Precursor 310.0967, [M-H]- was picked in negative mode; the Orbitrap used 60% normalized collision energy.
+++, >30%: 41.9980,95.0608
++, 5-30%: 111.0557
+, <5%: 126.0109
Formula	C14H18ClN3O3
Name	ethyl 4-[(3-chlorophenyl)carbamoyl]piperazine-1-carboxylate
Smiles	N1(C(=O)Nc2cccc(Cl)c2)CCN(C(=O)OCC)CC1
